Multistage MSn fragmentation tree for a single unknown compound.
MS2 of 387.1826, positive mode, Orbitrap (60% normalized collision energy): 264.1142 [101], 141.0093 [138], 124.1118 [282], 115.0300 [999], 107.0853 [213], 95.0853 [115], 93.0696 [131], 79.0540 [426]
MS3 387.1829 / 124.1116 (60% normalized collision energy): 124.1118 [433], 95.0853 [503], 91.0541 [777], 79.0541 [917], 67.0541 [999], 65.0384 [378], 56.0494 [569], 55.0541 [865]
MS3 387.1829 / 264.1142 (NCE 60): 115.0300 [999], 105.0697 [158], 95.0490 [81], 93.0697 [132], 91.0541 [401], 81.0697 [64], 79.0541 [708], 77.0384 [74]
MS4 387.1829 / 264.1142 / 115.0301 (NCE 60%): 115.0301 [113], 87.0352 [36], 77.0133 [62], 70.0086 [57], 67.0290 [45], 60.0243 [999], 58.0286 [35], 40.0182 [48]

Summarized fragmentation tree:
C20H24FN4O3+, minus C12H10FN3O3 gives C8H14N+
C20H24FN4O3+, minus C7H9NO gives C13H15FN3O2+, minus C9H11NO gives C4H4FN2O+
adduct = [M+H]+
formula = C20H23FN4O3
smiles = COc1cccc(NC(=O)N2CC3CCCC3(COc3ncc(F)cn3)C2)c1
